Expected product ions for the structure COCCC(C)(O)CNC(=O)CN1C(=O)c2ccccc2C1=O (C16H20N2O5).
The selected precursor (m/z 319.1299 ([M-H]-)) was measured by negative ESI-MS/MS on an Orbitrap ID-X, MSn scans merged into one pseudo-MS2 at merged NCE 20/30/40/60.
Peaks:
strong (>30%): 160.0401 [C9H6NO2-]
medium (5-30%): 41.9981 [CNO-] 132.0452 [C8H6NO-] 146.0241 [C8H4NO2-] 159.0563 [C9H7N2O-] 319.1282 [C16H19N2O5-]
weak (<5%): 105.0345 [C7H5O-] 158.0812 159.0324 [C9H5NO2-] 171.0553 [C10H7N2O-] 173.0709 [C10H9N2O-] 199.0505 [C11H7N2O2-]
